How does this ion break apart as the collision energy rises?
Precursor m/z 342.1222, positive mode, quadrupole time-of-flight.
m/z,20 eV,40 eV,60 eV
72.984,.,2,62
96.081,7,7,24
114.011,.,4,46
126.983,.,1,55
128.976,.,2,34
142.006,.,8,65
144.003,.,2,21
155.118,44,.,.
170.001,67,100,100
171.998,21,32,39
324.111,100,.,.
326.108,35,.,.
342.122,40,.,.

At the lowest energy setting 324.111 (C15H19ClN3O3+) is the base peak; at the highest, 170.001 (C7H5ClNO2+) is.
1. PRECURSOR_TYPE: [M+H]+
2. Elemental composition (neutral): C15H20ClN3O4
3. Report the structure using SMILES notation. c1(Cl)cc(C(=O)N2CCCC(O)(CC(=O)NC)C2)cnc1OC
